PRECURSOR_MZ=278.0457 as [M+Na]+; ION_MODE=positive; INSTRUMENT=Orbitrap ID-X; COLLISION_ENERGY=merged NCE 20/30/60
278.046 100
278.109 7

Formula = C11H13NO4S
